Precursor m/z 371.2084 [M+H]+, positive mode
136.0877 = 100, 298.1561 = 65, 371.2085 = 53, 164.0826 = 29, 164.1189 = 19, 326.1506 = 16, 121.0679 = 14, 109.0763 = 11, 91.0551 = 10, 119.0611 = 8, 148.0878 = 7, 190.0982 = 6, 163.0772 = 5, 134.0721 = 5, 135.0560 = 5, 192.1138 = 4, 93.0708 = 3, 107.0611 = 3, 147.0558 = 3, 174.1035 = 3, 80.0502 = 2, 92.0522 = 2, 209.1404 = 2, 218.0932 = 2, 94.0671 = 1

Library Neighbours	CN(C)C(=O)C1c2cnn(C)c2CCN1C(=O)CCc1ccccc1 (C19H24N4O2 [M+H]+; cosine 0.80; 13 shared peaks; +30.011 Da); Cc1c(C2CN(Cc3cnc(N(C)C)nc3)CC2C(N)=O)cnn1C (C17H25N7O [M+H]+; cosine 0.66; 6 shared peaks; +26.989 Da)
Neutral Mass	370.2005
Formula	C20H26N4O3
Precursor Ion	C20H27N4O3+
Neutral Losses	C2H7N (dimethylamine or ethylamine) to 326.1506
Groups	amide, benzene ring, pyrazole
Name	N,N,1-trimethyl-5-[3-(4-methylphenoxy)propanoyl]-1H,4H,5H,6H,7H-pyrazolo[4,3-c]pyridine-4-carboxamide
Smiles	Cc1ccc(OCCC(=O)N2CCc3c(cnn3C)C2C(=O)N(C)C)cc1
Instrument	Bruker timsTOF Pro 2
Collision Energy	20/40/60 eV combined
Ccs	186.6
